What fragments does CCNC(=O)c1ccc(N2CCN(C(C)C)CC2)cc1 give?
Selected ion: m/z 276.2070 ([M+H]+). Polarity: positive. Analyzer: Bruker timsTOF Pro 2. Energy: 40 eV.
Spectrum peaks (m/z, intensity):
mz	Height	ion
86.096	30	C5H12N+
118.066	74	C8H8N+
120.081	605	C8H10N+
146.061	123	C9H8NO+
146.097	49	C10H12N+
161.107	44	C10H13N2+
163.123	206	C10H15N2+
177.103	41	C10H13N2O+
189.103	247	C11H13N2O+
191.118	999	C11H15N2O+
203.118	26	C12H15N2O+
234.160	53	C13H20N3O+
Ion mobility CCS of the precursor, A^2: 177.7
